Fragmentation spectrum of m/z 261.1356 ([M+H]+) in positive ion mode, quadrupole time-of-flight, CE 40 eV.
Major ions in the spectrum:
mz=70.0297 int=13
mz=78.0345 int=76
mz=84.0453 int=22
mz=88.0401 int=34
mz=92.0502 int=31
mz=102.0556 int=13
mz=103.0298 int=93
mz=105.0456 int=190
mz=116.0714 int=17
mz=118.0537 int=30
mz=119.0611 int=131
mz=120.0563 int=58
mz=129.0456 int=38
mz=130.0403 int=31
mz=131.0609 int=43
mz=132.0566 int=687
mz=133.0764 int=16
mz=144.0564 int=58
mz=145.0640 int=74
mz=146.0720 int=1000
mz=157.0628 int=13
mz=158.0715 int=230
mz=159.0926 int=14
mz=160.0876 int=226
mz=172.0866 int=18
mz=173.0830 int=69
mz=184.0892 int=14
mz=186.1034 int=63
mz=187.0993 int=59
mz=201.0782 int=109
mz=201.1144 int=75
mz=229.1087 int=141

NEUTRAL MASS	260.1273
PRECURSOR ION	C13H17N4O2+
FRAGMENTS	158.0715 C9H8N3+, 146.0720 C8H8N3+, 132.0566 C7H6N3+
FORMULA	C13H16N4O2
RDBE	8
GROUPS	methoxy, nitrile, carbamate, pyridine
NAME	methyl 4-(3-cyanopyridin-2-yl)-1,4-diazepane-1-carboxylate
SMILES	COC(=O)N1CCCN(c2ncccc2C#N)CC1
